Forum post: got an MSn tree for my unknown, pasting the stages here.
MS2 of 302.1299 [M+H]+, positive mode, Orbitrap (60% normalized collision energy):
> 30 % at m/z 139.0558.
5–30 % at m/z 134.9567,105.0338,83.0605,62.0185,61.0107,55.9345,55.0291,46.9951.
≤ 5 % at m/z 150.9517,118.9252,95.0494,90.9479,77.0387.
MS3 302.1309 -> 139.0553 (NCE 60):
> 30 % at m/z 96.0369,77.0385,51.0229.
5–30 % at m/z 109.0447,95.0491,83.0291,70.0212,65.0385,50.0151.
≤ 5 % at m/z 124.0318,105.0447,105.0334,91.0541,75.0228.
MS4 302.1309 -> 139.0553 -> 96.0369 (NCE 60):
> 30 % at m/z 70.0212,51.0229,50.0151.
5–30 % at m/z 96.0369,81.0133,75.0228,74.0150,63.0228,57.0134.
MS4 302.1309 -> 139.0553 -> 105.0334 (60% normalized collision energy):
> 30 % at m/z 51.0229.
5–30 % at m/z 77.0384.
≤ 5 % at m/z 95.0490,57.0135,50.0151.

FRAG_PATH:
C16H17FN3O2+ -(C8H9N3O)-> C8H8FO+ -(C2H3O)-> C6H5F+
C16H17FN3O2+ -(C8H9N3O)-> C8H8FO+ -(CH3F)-> C7H5O+
Deduce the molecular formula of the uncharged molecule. C16H16FN3O2
Compound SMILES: n1oc(-c2cccn2Cc2ccc(OC)c(F)c2)nc1CC
Compound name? 3-ETHYL-5-{1-[(3-FLUORO-4-METHOXYPHENYL)METHYL]-1H-PYRROL-2-YL}-1,2,4-OXADIAZOLE
